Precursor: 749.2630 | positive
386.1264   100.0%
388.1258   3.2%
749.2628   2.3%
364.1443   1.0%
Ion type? [2M+Na]+. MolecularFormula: C16H21N5O3S. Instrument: Bruker timsTOF Pro 2. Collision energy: 20 eV. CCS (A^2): 267.9.
